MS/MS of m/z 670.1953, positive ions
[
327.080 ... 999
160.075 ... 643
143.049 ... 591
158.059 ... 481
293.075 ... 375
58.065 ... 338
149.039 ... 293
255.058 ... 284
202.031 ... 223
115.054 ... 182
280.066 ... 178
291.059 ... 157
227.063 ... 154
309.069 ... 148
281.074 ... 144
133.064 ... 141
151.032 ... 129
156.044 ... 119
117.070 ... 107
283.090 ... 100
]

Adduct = [M+H]+
Formula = C35H32FN5O4S2
Diagnostic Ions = 58.065 = dimethyliminium
Class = Organoheterocyclic compounds > Tetrahydroisoquinolines
Smiles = CN(C)CC#Cc1ccc(OCCCc2sc(N3CCc4cccc(C(=O)Nc5nc6ccccc6s5)c4C3)nc2C(=O)O)c(F)c1
Instrument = Orbitrap ID-X
Collision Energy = NCE 60
